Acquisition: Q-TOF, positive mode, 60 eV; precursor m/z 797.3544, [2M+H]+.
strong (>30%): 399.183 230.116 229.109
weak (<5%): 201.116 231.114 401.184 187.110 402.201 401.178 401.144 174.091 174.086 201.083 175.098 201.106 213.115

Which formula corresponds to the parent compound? C24H22N4O2
Report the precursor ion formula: C48H45N8O4+
Product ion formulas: 399.183 C24H23N4O2+, 229.109 C12H13N4O+
Predicted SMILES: CC(Oc1ccc(-c2ccccc2)cc1)C(=O)Nc1cccc(-c2nncn2C)c1
